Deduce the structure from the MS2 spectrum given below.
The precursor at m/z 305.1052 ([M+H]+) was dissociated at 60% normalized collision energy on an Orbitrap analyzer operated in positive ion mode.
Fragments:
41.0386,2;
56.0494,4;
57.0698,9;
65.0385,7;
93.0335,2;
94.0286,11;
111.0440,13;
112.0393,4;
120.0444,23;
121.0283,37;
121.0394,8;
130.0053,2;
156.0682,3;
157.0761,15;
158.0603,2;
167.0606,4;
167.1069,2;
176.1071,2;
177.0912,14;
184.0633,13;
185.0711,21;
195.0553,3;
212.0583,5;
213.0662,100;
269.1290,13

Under [M+H]+, neutral M equals 305.1052 - 1.0073 = 304.0979 Da.
23 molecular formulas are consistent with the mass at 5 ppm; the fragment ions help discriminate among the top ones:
C16H17ClN2O2 +0.2 ppm, 99%
C15H17N2O3P +0.8 ppm, 96%
C14H13FN4O3 +2.5 ppm, 96%
Assigning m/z 269.1290 as C16H17N2O2+ works for C16H17ClN2O2; the same peak has no subformula in C15H17N2O3P.
With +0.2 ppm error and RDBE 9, C16H17ClN2O2 fits the fragments better than the alternatives.
The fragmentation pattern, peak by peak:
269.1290 C16H17N2O2+, loss of hydrogen chloride (ClH)
213.0662 C12H9N2O2+, loss of C4H9Cl
185.0711 C11H9N2O+, loss of C5H9ClO
184.0633 C11H8N2O+, loss of C5H10ClO
177.0912 C11H13O2+, loss of C5H5ClN2
121.0394 C6H5N2O+, loss of C10H13ClO
121.0283 C7H5O2+, loss of C9H13ClN2
120.0444 C7H6NO+, loss of C9H12ClNO
57.0698 C4H9+, loss of C12H9ClN2O2; butyl cation
Putative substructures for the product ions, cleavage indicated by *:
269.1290 *c1ncccc1NC(=O)c1cccc(OCCCC)c1
213.0662 *Oc1cccc(C(=O)Nc2cccnc2*)c1
177.0912 *C(=O)c1cccc(OCCCC)c1
121.0394 *C(=O)Nc1cccnc1*
Verdict: CCCCOc1cccc(C(=O)Nc2cccnc2Cl)c1 (formula C16H17ClN2O2).
